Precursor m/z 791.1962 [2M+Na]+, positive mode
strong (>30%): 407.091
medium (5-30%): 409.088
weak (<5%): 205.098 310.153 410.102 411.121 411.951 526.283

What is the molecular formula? C16H21ClN4O3S
Please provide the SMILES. O=S(C)(=O)NCC1CCCCN1Cc1nc(-c2ccc(Cl)cc2)no1
MS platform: Bruker timsTOF Pro 2
Energy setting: 40 eV
CCS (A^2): 258.5
